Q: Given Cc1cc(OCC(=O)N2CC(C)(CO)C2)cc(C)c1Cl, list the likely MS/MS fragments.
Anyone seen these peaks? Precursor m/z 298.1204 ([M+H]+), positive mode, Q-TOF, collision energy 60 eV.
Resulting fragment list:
77.0392;0.68 | 78.0475;0.15 | 79.0548;0.18 | 91.0548;0.27 | 103.0549;1.00 | 104.0625;0.28 | 105.0708;0.57 | 139.0324;0.65
CCS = 176.1
